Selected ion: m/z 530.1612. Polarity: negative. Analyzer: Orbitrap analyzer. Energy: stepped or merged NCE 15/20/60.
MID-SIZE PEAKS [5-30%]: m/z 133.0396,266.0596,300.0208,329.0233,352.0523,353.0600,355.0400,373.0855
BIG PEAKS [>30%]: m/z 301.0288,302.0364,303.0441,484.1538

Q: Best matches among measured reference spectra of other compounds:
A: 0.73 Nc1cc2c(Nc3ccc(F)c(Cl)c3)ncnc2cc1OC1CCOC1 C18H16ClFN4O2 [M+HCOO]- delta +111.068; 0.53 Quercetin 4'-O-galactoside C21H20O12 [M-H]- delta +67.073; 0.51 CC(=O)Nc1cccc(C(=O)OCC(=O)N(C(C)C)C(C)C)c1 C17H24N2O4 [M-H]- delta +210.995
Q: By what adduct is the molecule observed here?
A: [M+HCOO]-
Q: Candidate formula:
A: C24H25ClFN5O3
Q: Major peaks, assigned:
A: 484.1538 C24H24ClFN5O3-; 373.0855 C21H14ClN4O-
Q: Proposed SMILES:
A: CN(C)CC=CC(=O)Nc1cc2c(Nc3ccc(F)c(Cl)c3)ncnc2cc1OC1CCOC1
Q: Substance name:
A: Afatinib
